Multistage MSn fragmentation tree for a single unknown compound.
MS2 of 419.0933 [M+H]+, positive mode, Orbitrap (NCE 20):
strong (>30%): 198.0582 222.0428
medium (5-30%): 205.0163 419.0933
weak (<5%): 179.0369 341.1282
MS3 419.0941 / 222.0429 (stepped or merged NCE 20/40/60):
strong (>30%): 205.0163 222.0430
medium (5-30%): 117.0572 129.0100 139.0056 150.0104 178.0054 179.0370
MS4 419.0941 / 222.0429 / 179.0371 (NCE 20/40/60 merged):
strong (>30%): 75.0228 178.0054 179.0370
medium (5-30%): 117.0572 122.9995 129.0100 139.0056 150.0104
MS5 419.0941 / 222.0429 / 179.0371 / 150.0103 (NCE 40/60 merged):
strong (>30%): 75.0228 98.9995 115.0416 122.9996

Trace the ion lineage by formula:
C19H20ClN4O3S+, minus C9H11NO2S gives C10H9ClN3O+, minus CHNO gives C9H8ClN2+, minus CH3N gives C8H5ClN+
Candidate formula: C19H19ClN4O3S
SMILES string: CC(NC(=O)c1cn[nH]c1-c1ccc(Cl)cc1)c1cccc(NS(C)(=O)=O)c1
